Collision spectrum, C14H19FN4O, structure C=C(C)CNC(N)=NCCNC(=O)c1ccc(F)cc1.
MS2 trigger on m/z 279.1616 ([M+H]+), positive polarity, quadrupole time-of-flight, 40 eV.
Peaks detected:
idx	ProductMz	norm. int. (%)	Ion
1	95.0297	11	C6H4F+
2	114.1037	3	C5H12N3+
3	123.0246	100	C7H4FO+
4	166.0670	70	C9H9FNO+
CCS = 169.2
